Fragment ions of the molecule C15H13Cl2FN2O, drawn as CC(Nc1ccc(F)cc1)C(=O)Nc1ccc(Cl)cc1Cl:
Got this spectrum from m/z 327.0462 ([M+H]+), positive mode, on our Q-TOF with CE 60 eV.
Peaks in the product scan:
138.072 100 C8H9FN+
91.055 21
136.056 20 C8H7FN+
110.041 17 C6H5FN+
111.049 17 C6H6FN+
118.066 17 C8H8N+
95.030 17 C6H4F+
96.037 15 C6H5F+
109.046 12 C7H6F+
117.058 9
101.039 9 C8H5+
137.063 8 C8H8FN+
CCS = 176.6
